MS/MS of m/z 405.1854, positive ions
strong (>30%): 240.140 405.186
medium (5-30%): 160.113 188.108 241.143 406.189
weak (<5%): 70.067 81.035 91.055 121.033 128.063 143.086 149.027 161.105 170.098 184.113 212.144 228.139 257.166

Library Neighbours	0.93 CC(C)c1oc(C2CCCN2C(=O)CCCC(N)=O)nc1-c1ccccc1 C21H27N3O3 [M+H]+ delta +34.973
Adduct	[M+H]+
Neutral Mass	404.1770
Formula	C21H28N2O4S
Precursor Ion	C21H29N2O4S+
Smiles	CC(C)c1oc(C2CCCN2C(=O)CCCS(C)(=O)=O)nc1-c1ccccc1
Instrument	Bruker timsTOF Pro 2
Collision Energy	20/40/60 eV combined
Ccs	192.2
